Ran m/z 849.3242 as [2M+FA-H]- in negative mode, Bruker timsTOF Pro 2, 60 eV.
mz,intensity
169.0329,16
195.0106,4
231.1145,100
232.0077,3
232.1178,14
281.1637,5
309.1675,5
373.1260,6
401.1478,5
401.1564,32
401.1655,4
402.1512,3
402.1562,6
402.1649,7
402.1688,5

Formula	C21H26N2O4S
Fragments	231.1145 C13H15N2O2-, 195.0106 C9H7O3S-, 169.0329 C8H9O2S-
Rdbe	10
Groups	amide, sulfone, benzene ring
Smiles	CCC(C)NC(=O)c1ccc(CNC(=O)c2ccccc2S(=O)(=O)CC)cc1
